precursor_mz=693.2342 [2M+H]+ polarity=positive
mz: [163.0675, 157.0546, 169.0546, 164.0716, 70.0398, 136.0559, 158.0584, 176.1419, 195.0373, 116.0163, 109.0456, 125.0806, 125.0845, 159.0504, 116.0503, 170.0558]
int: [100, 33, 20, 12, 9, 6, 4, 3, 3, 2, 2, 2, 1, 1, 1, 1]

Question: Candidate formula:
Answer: C14H15FN8S
Question: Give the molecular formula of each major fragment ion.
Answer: 169.0546 C6H9N4S+, 157.0546 C5H9N4S+
Question: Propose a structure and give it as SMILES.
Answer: c1(CSc2nnc(N)n2C2CC2)nnnn1-c1cc(C)ccc1F
Question: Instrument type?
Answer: Bruker timsTOF Pro 2
Question: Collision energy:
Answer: 60 eV
Question: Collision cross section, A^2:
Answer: 245.7
